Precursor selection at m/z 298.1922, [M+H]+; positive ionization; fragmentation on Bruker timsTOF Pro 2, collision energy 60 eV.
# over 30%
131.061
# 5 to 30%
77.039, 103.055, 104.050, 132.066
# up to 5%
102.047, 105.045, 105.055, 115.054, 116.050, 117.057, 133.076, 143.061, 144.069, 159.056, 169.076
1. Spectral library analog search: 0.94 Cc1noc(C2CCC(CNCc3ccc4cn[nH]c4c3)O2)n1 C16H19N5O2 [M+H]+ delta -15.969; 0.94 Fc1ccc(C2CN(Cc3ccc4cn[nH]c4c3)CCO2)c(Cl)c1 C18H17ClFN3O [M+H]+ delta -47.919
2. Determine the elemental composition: C18H23N3O
3. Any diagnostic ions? 77.039 = phenyl
4. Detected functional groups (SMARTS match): amide, benzene ring, pyrazole
5. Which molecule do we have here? N-(cyclobutylmethyl)-N-(cyclopropylmethyl)-2-(1H-indazol-6-yl)acetamide
6. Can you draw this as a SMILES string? O=C(Cc1ccc2cn[nH]c2c1)N(CC1CCC1)CC1CC1
